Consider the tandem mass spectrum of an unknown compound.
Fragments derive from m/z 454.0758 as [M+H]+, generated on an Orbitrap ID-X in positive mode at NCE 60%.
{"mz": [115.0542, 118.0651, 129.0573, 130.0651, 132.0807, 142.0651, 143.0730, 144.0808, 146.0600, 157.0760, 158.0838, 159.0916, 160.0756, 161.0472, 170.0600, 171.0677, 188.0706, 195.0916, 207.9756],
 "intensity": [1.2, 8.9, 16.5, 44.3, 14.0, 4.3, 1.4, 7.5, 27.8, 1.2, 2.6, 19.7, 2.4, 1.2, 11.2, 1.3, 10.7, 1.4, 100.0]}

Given [M+H]+, one obtains M = 454.0758 - 1.0073 = 453.0685 Da.
The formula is C22H20BrN3O3 (-0.6 ppm, RDBE 14).
Product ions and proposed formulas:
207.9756 C9H7BrN+, loss of C13H14N2O3
188.0706 C11H10NO2+, loss of C11H11BrN2O
170.0600 C11H8NO+, loss of C11H13BrN2O2
159.0916 C10H11N2+, loss of C12H10BrNO3; tryptophan immonium
132.0807 C9H10N+, loss of C13H11BrN2O3
130.0651 C9H8N+, loss of C13H13BrN2O3; indolylmethyl (quinolinium)
129.0573 C9H7N+, loss of C13H14BrN2O3
Product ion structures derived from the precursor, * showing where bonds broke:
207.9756 *Cn1ccc2c(Br)cccc21
188.0706 *C(Cc1c[nH]c2ccccc12)C(=O)O
159.0916 *NC(*)Cc1c[nH]c2ccccc12
132.0807 *Cc1c[nH]c2ccccc12
Our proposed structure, c1ccc2[nH]cc(CC(NC(=O)CCn3ccc4c(Br)cccc43)C(=O)O)c2c1, matches the formula C22H20BrN3O3.
